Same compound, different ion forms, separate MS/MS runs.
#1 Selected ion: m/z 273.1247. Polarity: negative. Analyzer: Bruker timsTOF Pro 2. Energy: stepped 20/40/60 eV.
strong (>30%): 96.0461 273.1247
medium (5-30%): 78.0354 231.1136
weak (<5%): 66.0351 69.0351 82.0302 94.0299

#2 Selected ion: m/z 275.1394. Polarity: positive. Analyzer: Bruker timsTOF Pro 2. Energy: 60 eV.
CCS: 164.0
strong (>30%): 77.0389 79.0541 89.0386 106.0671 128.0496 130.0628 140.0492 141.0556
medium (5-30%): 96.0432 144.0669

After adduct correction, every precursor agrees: 274.1320 from 273.1247 as [M-H]-, 274.1321 from 275.1394 as [M+H]+.
1. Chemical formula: C15H18N2O3
2. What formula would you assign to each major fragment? from the [M-H]- precursor, 231.1136 C13H15N2O2-; 96.0461 C5H6NO-; 94.0299 C5H4NO-; 82.0302 C4H4NO-; 78.0354 C5H4N-
3. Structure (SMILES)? CCOCc1ccc(NC(=O)Cc2cc(C)on2)cc1
